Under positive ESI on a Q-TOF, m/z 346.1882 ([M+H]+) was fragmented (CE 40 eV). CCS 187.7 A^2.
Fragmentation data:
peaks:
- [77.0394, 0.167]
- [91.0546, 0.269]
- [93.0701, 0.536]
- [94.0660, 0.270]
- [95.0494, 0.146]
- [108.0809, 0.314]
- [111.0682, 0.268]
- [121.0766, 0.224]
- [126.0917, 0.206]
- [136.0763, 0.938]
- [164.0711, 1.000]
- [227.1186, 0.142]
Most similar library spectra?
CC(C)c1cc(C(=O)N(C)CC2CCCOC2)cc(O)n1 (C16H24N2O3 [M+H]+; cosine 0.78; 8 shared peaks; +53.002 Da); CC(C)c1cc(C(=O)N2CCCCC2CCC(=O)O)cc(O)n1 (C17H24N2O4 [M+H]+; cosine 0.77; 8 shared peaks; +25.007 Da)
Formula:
C17H23N5O3
Composition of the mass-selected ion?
C17H24N5O3+
How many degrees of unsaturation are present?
9
Assigned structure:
COC1CN(C(=O)c2cc(O)nc(C(C)C)c2)CC1c1cn(C)nn1
